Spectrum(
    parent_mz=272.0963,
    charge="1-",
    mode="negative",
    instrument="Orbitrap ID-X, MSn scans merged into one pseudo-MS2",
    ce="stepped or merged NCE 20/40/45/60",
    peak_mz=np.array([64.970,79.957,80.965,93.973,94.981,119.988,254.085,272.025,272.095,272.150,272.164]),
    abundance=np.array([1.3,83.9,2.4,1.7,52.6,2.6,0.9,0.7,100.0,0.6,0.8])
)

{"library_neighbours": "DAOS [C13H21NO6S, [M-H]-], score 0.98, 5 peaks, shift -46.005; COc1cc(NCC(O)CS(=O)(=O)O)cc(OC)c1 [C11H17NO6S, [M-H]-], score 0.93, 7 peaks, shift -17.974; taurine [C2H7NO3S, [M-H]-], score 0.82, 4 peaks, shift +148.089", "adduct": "[M-H]-", "formula": "C12H19NO4S", "fragments": "94.981 CH3O3S-, 79.957 O3S-", "diagnostic_ions": "79.957 = SO3 radical anion", "smiles": "CCN(CC(O)CS(=O)(=O)O)c1cccc(C)c1"}
